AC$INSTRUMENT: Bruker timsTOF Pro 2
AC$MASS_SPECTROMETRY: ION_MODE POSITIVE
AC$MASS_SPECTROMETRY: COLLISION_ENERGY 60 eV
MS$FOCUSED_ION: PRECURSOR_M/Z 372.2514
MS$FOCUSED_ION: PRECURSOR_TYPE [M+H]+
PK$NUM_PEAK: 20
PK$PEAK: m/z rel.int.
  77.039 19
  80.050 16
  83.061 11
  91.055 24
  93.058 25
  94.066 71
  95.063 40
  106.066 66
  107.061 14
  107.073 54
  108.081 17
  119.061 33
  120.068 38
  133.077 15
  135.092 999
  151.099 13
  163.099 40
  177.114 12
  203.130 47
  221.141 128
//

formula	C19H29N7O
smiles	CN(C)c1cc(N2CC(O)CC2CNCc2c3c(nn2C)CCC3)ncn1
